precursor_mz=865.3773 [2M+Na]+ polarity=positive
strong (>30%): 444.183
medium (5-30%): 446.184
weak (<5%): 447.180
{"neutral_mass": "421.1936", "formula": "C23H27N5OS", "precursor_ion": "C46H54N10NaO2S2+", "fragments": "444.183 C23H27N5NaOS+", "instrument": "Bruker timsTOF Pro 2", "collision_energy": "40 eV", "ccs": "280.1"}
